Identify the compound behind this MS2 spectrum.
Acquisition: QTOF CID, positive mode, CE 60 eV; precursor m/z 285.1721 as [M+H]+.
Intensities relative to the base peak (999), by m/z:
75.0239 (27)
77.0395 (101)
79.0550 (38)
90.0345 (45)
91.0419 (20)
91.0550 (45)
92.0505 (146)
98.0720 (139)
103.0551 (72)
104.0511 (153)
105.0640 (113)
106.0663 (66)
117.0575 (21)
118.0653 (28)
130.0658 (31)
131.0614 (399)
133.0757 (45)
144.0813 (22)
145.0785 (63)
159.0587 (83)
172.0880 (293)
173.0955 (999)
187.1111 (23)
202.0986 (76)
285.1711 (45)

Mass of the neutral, [M+H]+ basis: 285.1721 - 1.0073 = 284.1648 Da
Entry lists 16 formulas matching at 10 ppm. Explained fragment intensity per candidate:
C14H25N2O2P -1.9 ppm, 48%
C16H20N4O +3.9 ppm, 94%
C11H26FN2O3P -5.9 ppm, 52%
C9H17FN10 +9.3 ppm, 94%
Tie-break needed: C16H20N4O = C9H17FN10 on fragment coverage. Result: C16H20N4O (+3.9 ppm, RDBE 9).
Taking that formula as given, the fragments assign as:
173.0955 C12H13O+, loss of C4H8N4
172.0880 C10H10N3+, loss of C6H11NO
104.0511 C7H6N+, loss of C9H15N3O
98.0720 C4H8N3+, loss of C12H13NO
92.0505 C6H6N+, loss of C10H15N3O
Bond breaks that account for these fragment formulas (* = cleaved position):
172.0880 *c1ccc(-n2nc(C)nc2C)cc1
98.0720 *n1nc(C)nc1C
With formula C16H20N4O, the structure that explains the spectrum is Cc1nc(C)n(-c2ccc(C(=O)N3CCCCC3)cc2)n1.
